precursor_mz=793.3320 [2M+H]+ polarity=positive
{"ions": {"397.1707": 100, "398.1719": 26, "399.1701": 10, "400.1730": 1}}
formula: C21H24N4O2S
instrument: Bruker timsTOF Pro 2
collision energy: 20 eV
ccs: 268.6
